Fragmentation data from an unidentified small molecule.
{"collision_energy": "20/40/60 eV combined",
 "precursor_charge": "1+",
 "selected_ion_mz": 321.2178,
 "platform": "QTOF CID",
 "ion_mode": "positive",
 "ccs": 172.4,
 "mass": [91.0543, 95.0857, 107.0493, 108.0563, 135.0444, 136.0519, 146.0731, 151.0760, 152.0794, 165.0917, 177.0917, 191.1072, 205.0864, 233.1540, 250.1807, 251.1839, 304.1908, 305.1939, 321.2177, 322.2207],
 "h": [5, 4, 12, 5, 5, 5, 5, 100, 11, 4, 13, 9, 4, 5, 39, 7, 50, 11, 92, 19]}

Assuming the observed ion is [M+H]+, M is 321.2178 - 1.0073 = 320.2105 Da.
Got 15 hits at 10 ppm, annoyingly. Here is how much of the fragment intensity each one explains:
C11H28N8OS -0.5 ppm, 74%
C18H28N2O3 +1.7 ppm, 83%
C13H29ClN6O +4.3 ppm, 75%
On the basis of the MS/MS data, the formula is C18H28N2O3 (+1.7 ppm; 6 rings and double bonds).
Candidate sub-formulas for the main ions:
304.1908 C18H26NO3+, loss of ammonia (H3N)
250.1807 C15H24NO2+, loss of C3H5NO
177.0917 C11H13O2+, loss of C7H16N2O
151.0760 C9H11O2+, loss of C9H18N2O
107.0493 C7H7O+, loss of C11H22N2O2; hydroxybenzyl
Here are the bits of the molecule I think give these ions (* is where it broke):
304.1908 *CCC(=O)N1CCCCC1CCc1ccc(OC)c(OC)c1
250.1807 *N1CCCCC1CCc1ccc(OC)c(OC)c1
177.0917 *C(*)CCc1ccc(OC)c(OC)c1
151.0760 *Cc1ccc(OC)c(OC)c1
ID: COc1ccc(CCC2CCCCN2C(=O)CCN)cc1OC  FORMULA: C18H28N2O3
